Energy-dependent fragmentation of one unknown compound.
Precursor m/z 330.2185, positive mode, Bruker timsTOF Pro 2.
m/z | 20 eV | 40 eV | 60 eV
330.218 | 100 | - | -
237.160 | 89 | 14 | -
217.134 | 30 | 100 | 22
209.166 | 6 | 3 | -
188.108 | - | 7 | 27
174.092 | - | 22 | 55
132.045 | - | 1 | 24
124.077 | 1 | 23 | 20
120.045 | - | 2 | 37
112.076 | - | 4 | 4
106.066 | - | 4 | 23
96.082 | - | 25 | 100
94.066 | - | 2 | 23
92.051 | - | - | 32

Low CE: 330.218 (C19H28N3O2+) most intense. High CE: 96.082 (C6H10N+) most intense.
Precursor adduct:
[M+H]+
Assigned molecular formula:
C19H27N3O2
Which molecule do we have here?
1-[(cyclopentylcarbamoyl)methyl]-N-phenylpiperidine-4-carboxamide
Enter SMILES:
N(C(=O)C1CCN(CC(=O)NC2CCCC2)CC1)c1ccccc1
